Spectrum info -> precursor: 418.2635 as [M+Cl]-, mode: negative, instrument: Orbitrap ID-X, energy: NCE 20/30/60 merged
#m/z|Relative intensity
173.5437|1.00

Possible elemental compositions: C16H39ClFN7 (+0.4 ppm), C24H37N3O (+1.1 ppm), C22H42NO2P (-3.2 ppm), C14H38FN9S (-3.6 ppm), C18H39F2N3O3 (-4.8 ppm); 9 CHNOPSFCl formulas within 5 ppm. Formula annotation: C24H37N3O.
